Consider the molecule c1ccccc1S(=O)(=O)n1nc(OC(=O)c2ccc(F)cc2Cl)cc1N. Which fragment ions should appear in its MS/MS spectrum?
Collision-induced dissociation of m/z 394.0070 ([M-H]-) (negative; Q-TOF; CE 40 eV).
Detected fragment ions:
77.0389:4 141.0011:100 165.9930:8 167.0022:5 203.9847:2 232.9996:6 373.9972:3
